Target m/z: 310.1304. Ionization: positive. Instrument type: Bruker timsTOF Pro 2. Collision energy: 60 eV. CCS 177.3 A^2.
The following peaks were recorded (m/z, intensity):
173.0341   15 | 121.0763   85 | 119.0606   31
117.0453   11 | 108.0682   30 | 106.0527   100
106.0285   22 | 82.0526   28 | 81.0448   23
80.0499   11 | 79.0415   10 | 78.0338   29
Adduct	[M+H]+
Formula	C16H15N5O2
Smiles	O=C(c1cc(-c2cccnc2)on1)N1CCCC1c1ncc[nH]1
